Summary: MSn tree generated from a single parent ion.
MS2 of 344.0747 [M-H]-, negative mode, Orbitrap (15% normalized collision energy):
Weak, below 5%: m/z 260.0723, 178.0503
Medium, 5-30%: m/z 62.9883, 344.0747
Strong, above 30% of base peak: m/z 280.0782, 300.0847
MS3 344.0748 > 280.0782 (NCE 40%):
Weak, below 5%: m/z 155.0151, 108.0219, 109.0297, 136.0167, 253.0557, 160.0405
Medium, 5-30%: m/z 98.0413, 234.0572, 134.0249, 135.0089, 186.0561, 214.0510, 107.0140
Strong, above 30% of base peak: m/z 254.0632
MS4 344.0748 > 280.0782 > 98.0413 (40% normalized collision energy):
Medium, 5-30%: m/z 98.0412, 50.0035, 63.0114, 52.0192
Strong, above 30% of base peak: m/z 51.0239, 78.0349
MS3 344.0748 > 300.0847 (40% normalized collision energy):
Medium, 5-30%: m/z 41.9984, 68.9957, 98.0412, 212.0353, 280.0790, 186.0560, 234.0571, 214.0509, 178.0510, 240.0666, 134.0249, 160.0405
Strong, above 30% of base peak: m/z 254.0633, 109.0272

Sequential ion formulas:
C15H13F3NO5- -(CHFO2)-> C14H12F2NO3-
C15H13F3NO5- -(CO2)-> C14H13F3NO3-
1. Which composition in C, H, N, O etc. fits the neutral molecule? C15H14F3NO5
2. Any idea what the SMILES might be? C1CN(C(=O)c2ccc3c(c2)OCCO3)CC1(C(=O)O)C(F)(F)F
